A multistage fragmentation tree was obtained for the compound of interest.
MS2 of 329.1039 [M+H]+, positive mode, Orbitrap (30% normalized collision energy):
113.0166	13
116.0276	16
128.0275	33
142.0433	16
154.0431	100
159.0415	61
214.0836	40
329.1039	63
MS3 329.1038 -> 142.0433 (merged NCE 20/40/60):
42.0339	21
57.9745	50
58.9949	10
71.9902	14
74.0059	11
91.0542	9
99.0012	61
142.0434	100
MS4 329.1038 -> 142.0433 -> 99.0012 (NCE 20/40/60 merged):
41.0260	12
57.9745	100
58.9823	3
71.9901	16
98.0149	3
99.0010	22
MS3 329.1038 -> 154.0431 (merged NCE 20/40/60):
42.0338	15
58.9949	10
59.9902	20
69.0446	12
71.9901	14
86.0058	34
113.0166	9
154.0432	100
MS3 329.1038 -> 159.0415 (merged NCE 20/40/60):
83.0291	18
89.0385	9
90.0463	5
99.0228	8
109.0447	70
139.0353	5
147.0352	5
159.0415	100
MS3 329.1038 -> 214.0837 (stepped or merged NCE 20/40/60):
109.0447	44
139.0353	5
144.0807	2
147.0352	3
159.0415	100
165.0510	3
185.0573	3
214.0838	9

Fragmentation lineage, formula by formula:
C14H16F3N4S+ -(C9H8F3N)-> C5H8N3S+ -(C2H5N)-> C3H3N2S+
C14H16F3N4S+ -(C8H8F3N)-> C6H8N3S+
C14H16F3N4S+ -(C6H10N4S)-> C8H6F3+
C14H16F3N4S+ -(C3H5N3S)-> C11H11F3N+
FORMULA: C14H15F3N4S
SMILES: Cc1nnc(N2CC(NCc3cccc(C(F)(F)F)c3)C2)s1
